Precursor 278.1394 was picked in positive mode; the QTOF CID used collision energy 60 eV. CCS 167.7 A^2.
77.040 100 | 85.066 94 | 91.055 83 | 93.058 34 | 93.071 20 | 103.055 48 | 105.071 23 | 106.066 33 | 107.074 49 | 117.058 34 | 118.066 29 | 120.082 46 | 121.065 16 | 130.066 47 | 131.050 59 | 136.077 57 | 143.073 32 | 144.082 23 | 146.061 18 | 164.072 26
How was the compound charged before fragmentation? [M+H]+. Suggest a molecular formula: C15H19NO4. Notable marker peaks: 77.040 = phenyl. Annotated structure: Cc1cc(C)c(C(=O)O)cc1NC(=O)C1CCCCO1.
